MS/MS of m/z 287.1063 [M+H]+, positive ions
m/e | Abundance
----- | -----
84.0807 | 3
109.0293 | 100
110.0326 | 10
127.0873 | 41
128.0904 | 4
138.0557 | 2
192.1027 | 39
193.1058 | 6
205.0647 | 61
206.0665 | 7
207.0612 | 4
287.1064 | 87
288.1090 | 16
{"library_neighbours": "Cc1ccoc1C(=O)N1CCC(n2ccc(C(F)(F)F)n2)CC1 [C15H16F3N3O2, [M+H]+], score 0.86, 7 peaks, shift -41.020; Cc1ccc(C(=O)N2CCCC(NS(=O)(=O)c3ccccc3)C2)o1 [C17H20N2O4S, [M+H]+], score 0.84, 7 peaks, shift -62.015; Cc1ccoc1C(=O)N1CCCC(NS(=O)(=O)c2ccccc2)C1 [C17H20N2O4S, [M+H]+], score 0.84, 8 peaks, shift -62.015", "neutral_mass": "286.0987", "formula": "C12H18N2O4S", "fragments": "205.0647 C7H13N2O3S+, 127.0873 C6H11N2O+, 109.0293 C6H5O2+", "smiles": "Cc1ccoc1C(=O)N1CCCC(NS(C)(=O)=O)C1", "instrument": "Bruker timsTOF Pro 2", "collision_energy": "20 eV", "ccs": "158.7"}
